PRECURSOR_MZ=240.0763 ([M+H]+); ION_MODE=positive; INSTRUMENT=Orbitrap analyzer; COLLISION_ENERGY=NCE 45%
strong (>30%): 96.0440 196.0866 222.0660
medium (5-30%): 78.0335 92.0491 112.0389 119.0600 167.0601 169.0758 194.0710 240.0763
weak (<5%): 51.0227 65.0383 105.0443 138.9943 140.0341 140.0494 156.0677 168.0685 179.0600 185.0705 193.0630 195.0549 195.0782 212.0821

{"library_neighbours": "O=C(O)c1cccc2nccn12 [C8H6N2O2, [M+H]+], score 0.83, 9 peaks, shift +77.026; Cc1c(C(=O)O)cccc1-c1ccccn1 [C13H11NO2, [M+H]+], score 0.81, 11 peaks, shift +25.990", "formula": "C13H9N3O2", "smiles": "O=C(O)c1cccnc1-n1cnc2ccccc21"}
